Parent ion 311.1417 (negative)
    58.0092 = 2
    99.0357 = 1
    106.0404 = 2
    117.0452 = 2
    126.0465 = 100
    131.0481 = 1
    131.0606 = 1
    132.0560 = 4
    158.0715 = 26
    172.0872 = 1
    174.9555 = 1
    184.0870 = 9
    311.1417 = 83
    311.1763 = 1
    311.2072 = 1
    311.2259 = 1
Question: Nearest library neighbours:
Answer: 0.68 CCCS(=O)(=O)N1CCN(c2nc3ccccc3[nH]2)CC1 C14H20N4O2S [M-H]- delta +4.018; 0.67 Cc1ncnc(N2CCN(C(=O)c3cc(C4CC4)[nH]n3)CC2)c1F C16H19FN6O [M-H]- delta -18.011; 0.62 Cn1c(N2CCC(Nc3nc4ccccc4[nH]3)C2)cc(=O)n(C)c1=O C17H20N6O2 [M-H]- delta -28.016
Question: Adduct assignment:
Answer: [M-H]-
Question: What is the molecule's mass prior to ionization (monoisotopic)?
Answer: 312.1499
Question: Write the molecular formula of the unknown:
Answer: C16H17FN6
Question: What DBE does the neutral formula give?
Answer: 11
Question: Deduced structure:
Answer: Cc1ncnc(N2CCN(c3nc4ccccc4[nH]3)CC2)c1F
Question: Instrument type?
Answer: Orbitrap ID-X
Question: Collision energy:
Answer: NCE 20/45/60 merged
